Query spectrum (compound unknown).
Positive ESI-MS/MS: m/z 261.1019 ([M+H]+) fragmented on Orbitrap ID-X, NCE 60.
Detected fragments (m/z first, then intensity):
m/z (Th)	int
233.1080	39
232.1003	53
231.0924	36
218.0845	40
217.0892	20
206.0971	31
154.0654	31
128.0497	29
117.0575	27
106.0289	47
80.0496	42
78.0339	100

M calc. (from [M+H]+): 261.1019 - 1.0073 = 260.0946 Da
Tolerance 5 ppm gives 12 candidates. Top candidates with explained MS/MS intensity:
C7H10F2N8O +0.2 ppm, 100%
C9H13F5N2O -0.7 ppm, 44%
C9H16N4O3S +1.2 ppm, 44%
C17H12N2O -1.3 ppm, 100%
C10H9FN8 +4.6 ppm, 54%
Candidate C17H12N2O preferred (-1.3 ppm, RDBE 13); candidates such as C7H10F2N8O achieve the same coverage only with more heteroatom kinds.
Fragment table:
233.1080 C16H13N2+, loss of carbon monoxide (CO)
232.1003 C16H12N2+, loss of CHO
231.0924 C16H11N2+, loss of formaldehyde (CH2O)
154.0654 C11H8N+, loss of C6H5NO
106.0289 C6H4NO+, loss of C11H9N
80.0496 C5H6N+, loss of C12H7NO
78.0339 C5H4N+, loss of C12H9NO
Substructures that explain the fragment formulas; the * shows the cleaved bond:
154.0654 *C=Cc1ccc2ccccc2n1
106.0289 *C(=O)c1ccncc1
80.0496 *c1ccncc1
78.0339 *c1ccncc1
Final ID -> O=C(C=Cc1ccc2ccccc2n1)c1ccncc1 | C17H12N2O
